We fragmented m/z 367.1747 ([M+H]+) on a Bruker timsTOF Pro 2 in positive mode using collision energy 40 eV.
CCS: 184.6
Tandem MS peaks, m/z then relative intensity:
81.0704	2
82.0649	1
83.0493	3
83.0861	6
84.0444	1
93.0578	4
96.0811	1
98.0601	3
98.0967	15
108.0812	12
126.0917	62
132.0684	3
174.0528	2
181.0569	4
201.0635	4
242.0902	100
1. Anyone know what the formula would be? C18H21F3N4O
2. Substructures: amide; secondary amine; benzene ring; piperidine; pyrazole; trifluoromethyl
3. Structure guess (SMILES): Cc1cc(NC(=O)C2CCNC(C)C2)n(-c2cccc(C(F)(F)F)c2)n1
4. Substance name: (2S,4S)-2-methyl-N-{3-methyl-1-[3-(trifluoromethyl)phenyl]-1H-pyrazol-5-yl}piperidine-4-carboxamide
